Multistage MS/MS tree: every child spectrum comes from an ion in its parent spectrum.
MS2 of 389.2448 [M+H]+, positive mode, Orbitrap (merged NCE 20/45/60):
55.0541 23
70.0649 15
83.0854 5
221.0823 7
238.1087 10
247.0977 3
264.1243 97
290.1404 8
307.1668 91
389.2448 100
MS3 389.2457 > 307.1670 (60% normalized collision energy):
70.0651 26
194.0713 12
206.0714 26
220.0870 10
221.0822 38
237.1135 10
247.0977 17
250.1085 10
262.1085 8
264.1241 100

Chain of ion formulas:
C23H29N6+ -(C6H10)-> C17H19N6+
Composition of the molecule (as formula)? C23H28N6
Structure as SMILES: c1cc2c(N3CCNCC3)nc(-c3ccnc(NC4CCCCC4)c3)cc2cn1
